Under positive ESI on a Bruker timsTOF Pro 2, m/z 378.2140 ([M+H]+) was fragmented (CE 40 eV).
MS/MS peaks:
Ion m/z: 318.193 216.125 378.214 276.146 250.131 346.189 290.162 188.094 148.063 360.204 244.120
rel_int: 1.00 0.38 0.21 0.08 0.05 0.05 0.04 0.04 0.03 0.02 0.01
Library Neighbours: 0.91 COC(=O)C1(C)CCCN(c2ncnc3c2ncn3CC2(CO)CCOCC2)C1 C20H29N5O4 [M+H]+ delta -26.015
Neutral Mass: 377.2063
Candidate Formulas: C18H27N5O4 (+1.1 ppm), C13H30F3N5O2S (-1.3 ppm), C21H26F3N3 (-3.1 ppm), C13H28ClN9O2 (+3.4 ppm); 39 CHNOPSFCl formulas within 10 ppm
Formula: C18H27N5O4
Fragments: 346.189 C17H24N5O3+, 318.193 C16H24N5O2+, 290.162 C14H20N5O2+, 276.146 C13H18N5O2+, 250.131 C11H16N5O2+, 216.125 C11H14N5+, 188.094 C9H10N5+, 148.063 C6H6N5+
Smiles: COC(=O)C1(C)CCCN(c2ncnc3c2ncn3CC(C)(CO)CO)C1
